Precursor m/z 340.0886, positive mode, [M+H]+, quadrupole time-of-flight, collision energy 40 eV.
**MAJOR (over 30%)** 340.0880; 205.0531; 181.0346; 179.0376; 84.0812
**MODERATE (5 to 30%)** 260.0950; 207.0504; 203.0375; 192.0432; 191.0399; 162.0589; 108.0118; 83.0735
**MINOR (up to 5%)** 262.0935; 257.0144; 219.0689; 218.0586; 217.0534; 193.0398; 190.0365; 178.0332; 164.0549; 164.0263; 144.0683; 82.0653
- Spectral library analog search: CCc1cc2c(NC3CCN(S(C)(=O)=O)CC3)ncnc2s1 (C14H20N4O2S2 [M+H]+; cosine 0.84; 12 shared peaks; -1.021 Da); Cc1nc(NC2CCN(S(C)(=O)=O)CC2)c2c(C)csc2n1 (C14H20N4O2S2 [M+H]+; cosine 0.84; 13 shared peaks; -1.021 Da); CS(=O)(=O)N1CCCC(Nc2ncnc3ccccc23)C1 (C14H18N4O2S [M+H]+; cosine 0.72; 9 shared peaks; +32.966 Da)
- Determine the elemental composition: C15H18ClN3O2S
- Precursor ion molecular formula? C15H19ClN3O2S+
- Can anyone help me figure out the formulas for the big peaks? 205.0531 C11H10ClN2+; 179.0376 C9H8ClN2+; 84.0812 C5H10N+
- RDBE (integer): 8
- Substructure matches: sulfonamide, benzene ring, pyridine, piperidine, aryl chloride
- Assigned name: 6-chloro-N-(1-methanesulfonylpiperidin-4-yl)quinolin-4-amine
- Identify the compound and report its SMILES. CS(=O)(=O)N1CCC(Nc2ccnc3ccc(Cl)cc23)CC1
